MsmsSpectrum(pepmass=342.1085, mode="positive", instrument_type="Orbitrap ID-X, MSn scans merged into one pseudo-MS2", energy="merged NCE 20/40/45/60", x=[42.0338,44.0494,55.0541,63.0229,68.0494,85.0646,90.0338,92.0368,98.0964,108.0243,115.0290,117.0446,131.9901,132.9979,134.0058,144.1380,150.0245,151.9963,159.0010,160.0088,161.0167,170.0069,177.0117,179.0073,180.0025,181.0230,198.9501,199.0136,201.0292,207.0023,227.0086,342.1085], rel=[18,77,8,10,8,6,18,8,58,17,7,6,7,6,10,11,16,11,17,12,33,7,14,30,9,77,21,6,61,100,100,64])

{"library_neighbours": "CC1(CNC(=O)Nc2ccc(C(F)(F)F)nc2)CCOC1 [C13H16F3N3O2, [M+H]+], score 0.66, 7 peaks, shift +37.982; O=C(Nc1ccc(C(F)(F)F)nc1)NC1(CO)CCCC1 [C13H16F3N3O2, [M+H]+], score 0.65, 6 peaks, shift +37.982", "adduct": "[M+H]+", "formula": "C15H17F2N3O2S", "fragments": "227.0086 C9H5F2N2OS+, 207.0023 C9H4FN2OS+, 201.0292 C8H7F2N2S+, 181.0230 C8H6FN2S+, 179.0073 C8H4FN2S+, 161.0167 C8H5N2S+, 98.0964 C6H12N+, 44.0494 C2H6N+", "groups": "urea; benzene ring; thiazole", "smiles": "CN(CC1(C)COC1)C(=O)Nc1cccc2nc(C(F)F)sc12"}
